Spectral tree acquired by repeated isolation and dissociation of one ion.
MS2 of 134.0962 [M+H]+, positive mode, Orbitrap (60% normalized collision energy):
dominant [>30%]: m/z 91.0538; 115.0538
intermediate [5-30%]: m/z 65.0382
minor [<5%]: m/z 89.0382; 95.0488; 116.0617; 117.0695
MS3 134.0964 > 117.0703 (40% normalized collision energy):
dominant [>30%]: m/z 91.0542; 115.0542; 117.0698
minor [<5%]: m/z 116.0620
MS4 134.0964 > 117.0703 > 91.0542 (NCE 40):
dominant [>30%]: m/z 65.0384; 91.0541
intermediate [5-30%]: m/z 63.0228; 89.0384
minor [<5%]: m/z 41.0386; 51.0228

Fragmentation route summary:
C9H12N+ -(H3N)-> C9H9+ -(C2H2)-> C7H7+
{"formula": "C9H11N", "class": "Organonitrogen compounds / Amines", "smiles": "NC1CC1c1ccccc1"}
